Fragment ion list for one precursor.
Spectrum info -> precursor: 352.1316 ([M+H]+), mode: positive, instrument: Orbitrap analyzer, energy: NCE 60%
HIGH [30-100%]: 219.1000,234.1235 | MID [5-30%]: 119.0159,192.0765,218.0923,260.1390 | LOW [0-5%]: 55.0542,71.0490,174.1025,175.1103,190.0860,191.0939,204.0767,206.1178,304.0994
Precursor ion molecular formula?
C16H22N3O4S+
Annotation, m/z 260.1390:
C14H18N3O2+
Deduce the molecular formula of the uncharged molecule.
C16H21N3O4S
Contained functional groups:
ester, methoxy, pyridine, pyrazole
Structure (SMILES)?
COC(=O)c1cc(C(C)C)nc2c1c(C)nn2C1CCS(=O)(=O)C1
